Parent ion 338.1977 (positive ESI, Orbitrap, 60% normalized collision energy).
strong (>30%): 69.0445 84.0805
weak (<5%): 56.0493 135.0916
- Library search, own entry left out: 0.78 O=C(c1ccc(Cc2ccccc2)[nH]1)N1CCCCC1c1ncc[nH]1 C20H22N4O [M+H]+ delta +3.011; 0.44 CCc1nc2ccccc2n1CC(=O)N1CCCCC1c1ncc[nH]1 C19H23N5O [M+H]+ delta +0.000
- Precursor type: [M+H]+
- Formula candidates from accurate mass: C19H23N5O (+0.5 ppm), C16H32FNOS2 (-1.5 ppm), C16H24FN5O2 (-2.9 ppm), C17H28N3O2P (-4.4 ppm); 12 CHNOPSFCl formulas within 5 ppm
- Formula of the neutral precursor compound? C19H23N5O
- Formula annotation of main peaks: 84.0805 C5H10N+; 69.0445 C3H5N2+; 56.0493 C3H6N+
- Structure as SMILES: O=C(NCCc1c[nH]c2ccccc12)N1CCCCC1c1ncc[nH]1
